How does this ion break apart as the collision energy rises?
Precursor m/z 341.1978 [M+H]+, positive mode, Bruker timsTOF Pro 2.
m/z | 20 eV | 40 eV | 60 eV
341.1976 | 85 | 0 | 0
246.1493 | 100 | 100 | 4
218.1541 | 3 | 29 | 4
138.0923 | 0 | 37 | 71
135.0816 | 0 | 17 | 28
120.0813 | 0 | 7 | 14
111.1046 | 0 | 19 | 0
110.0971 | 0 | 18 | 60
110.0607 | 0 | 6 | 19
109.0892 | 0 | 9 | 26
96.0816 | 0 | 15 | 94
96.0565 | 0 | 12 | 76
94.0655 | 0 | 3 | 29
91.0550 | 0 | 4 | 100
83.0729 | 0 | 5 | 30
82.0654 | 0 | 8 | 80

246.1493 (C15H20NO2+) rules the low-energy spectrum, and 91.0550 (C7H7+) rules the high-energy one.
1. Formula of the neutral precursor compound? C19H24N4O2
2. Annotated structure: Cc1cccc(OCCN2CCC(C(=O)Nc3ncccn3)CC2)c1
